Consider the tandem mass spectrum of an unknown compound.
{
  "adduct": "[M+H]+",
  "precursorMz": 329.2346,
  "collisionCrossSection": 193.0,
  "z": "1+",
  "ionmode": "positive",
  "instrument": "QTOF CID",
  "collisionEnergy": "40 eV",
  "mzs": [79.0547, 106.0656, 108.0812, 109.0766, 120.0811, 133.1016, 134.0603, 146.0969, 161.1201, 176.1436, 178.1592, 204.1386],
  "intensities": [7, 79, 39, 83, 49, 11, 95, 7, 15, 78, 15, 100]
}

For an [M+H]+ ion, the uncharged species has mass 329.2346 - 1.0073 = 328.2273 Da.
With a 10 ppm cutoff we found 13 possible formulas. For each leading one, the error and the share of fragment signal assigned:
C16H29FN4O2 -0.4 ppm, 65%
C17H33N2O2P -2.0 ppm, 65%
C19H28N4O +3.1 ppm, 100%
C16H32N4OS -7.2 ppm, 65%
C12H25FN10 +7.8 ppm, 84%
Formula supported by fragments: C19H28N4O, +3.1 ppm, RDBE 8.
Taking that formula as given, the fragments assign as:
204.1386 C13H18NO+, loss of C6H11N3
178.1592 C12H20N+, loss of C7H9N3O
176.1436 C12H18N+, loss of C7H11N3O
161.1201 C11H15N+, loss of C8H14N3O
134.0603 C8H8NO+, loss of C11H21N3
120.0811 C8H10N+, loss of C11H19N3O
109.0766 C6H9N2+, loss of C13H20N2O
108.0812 C7H10N+, loss of C12H19N3O
106.0656 C7H8N+, loss of C12H21N3O
Product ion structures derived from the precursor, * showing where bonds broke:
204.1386 *C(=O)c1cccc(NCC(C)(C)C)c1C
178.1592 *c1cccc(NCC(C)(C)C)c1C
176.1436 *c1cccc(NCC(C)(C)C)c1C
120.0811 *CNc1cccc(*)c1C
Solution: 3-[(2,2-dimethylpropyl)amino]-2-methyl-N-[2-(1-methyl-1H-pyrazol-4-yl)ethyl]benzamide (C19H28N4O), SMILES Cn1cc(CCNC(=O)c2cccc(NCC(C)(C)C)c2C)cn1.
